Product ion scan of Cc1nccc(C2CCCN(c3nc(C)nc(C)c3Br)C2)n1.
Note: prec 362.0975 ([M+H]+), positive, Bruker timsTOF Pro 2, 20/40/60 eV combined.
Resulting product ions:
362.099 100 C16H21BrN5+
161.108 75 C10H13N2+
146.084 42 C9H10N2+
135.092 30 C8H11N2+
145.076 22 C9H9N2+
120.081 12 C8H10N+
132.069 7 C8H8N2+
162.105 6 C9H12N3+
201.997 6 C6H9BrN3+
121.076 6 C7H9N2+
213.998 6 C7H9BrN3+
